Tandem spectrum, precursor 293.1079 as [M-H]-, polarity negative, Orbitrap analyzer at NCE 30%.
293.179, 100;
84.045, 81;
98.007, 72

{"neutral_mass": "294.1150", "candidate_formulas": "C13H18N4O2S (+0.4 ppm), C8H13F3N8O (-4.3 ppm), C8H18F4N4OS (+4.9 ppm); 15 CHNOPSFCl formulas within 5 ppm", "formula": "C13H18N4O2S", "precursor_ion": "C13H17N4O2S-", "smiles": "n1oc(CC)c(NC(=O)NC(C)c2ncc(C)s2)c1C", "name": "3-(5-ethyl-3-methyl-1,2-oxazol-4-yl)-1-[1-(5-methyl-1,3-thiazol-2-yl)ethyl]urea"}
